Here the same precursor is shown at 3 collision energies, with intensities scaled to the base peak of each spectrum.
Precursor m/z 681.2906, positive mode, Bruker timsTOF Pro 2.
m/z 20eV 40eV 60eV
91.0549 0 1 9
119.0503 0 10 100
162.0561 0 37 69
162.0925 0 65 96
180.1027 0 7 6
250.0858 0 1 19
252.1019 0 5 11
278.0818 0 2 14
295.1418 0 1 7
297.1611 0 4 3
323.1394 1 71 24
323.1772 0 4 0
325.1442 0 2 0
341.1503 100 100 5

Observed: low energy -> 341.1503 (C19H21N2O4+) base peak; high energy -> 119.0503 (C8H7O+) base peak.
Question: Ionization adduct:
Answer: [2M+H]+
Question: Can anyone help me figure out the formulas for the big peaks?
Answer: 341.1503 C19H21N2O4+; 323.1394 C19H19N2O3+; 278.0818 C17H12NO3+; 252.1019 C16H14NO2+; 250.0858 C16H12NO2+; 162.0925 C10H12NO+; 162.0561 C9H8NO2+; 119.0503 C8H7O+
Question: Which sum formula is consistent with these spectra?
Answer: C19H20N2O4
Question: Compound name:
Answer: [3-(dimethylcarbamoyl)phenyl]methyl 2-oxo-1H,2H,5H,6H,7H-cyclopenta[b]pyridine-3-carboxylate
Question: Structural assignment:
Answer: CN(C)C(=O)c1cccc(COC(=O)c2cc3c([nH]c2=O)CCC3)c1
